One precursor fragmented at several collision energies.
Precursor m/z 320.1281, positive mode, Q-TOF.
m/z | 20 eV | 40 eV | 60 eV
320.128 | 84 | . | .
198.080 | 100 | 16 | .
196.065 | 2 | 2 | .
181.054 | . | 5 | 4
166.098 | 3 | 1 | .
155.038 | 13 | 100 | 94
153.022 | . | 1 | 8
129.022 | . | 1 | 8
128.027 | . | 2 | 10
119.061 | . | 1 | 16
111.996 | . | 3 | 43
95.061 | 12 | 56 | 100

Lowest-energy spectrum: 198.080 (C9H13ClN3+) on top. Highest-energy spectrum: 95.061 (C5H7N2+) on top.
Adduct	[M+H]+
Formula	C15H18ClN5O
Smiles	Cn1cc(CC(=O)N2CCN(c3ccc(Cl)cn3)CC2)cn1
